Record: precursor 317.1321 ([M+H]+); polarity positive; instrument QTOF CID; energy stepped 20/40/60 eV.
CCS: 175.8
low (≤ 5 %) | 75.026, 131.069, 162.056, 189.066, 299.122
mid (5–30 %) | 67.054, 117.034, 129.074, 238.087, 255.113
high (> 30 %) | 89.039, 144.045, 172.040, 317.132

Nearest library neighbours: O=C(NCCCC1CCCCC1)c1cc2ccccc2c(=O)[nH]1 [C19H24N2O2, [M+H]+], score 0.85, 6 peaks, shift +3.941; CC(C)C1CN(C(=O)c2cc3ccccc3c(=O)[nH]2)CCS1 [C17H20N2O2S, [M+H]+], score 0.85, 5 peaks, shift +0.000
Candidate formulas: C9H22ClFN6OS (0.0 ppm), C17H17F5 (-0.7 ppm), C17H20N2O2S (+0.9 ppm), C12H23F2O5P (-0.9 ppm); 53 CHNOPSFCl formulas within 10 ppm
Formula: C17H20N2O2S
Assign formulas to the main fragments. 255.113 C15H15N2O2+; 238.087 C15H12NO2+; 189.066 C10H9N2O2+; 172.040 C10H6NO2+; 144.045 C9H6NO+; 129.074 C7H13S+; 67.054 C5H7+
Detected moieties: amide, thioether, benzene ring, pyridine
Structure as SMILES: CCSC1CCCC1NC(=O)c1cc2ccccc2c(=O)[nH]1
